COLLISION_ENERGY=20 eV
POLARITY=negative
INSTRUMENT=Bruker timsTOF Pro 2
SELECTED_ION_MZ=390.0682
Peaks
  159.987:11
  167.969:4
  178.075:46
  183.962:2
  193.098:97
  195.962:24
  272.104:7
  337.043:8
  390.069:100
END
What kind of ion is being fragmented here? [M-H]-. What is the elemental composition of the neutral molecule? C18H18ClN3O3S. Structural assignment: COc1ccc(C(=O)N(C)C)cc1NCc1cnoc1-c1ccc(Cl)s1. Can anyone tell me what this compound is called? 3-({[5-(5-chlorothiophen-2-yl)-1,2-oxazol-4-yl]methyl}amino)-4-methoxy-N,N-dimethylbenzamide.
